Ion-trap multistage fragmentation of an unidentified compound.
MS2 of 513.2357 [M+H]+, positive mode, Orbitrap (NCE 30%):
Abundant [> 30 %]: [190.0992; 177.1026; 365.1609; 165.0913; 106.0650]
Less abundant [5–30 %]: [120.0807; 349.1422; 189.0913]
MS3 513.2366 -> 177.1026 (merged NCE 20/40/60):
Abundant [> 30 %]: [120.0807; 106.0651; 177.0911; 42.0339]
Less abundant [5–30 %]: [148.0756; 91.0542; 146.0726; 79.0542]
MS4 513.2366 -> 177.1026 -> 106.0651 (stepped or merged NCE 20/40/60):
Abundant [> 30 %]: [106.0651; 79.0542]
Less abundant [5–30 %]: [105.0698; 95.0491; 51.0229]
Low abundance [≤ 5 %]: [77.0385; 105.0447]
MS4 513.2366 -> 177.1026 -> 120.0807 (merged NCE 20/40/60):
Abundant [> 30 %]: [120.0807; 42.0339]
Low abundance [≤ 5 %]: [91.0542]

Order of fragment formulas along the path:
C29H32F3N2O3+ -(C19H19F3O2)-> C10H13N2O+ -(C3H5NO)-> C7H8N+
C29H32F3N2O3+ -(C19H19F3O2)-> C10H13N2O+ -(C2H3NO)-> C8H10N+
formula: C29H31F3N2O3
name: Almorexant
smiles: CNC(=O)C(c1ccccc1)N1CCc2cc(OC)c(OC)cc2C1CCc1ccc(C(F)(F)F)cc1
